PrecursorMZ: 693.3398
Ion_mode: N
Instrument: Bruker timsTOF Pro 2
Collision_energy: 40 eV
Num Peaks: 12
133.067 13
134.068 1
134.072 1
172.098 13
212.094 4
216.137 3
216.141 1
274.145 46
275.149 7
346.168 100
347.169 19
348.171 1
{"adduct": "[2M-H]-", "formula": "C19H25NO5", "rdbe": "8", "smiles": "O=C(O)CCN(C(=O)COc1ccc2c(c1)CCC2)C1CCOCC1"}
